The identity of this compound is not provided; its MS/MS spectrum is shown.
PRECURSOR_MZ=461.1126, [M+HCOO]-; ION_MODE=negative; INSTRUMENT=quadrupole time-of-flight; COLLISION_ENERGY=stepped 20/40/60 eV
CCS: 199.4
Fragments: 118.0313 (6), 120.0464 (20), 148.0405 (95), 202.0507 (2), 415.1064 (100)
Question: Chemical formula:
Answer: C21H21ClN2O5
Question: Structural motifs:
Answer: amide, lactam, benzene ring, aryl chloride
Question: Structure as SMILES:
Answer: O=C(CCN1C(=O)COc2ccccc21)NCc1cc(Cl)c2c(c1)OCCCO2
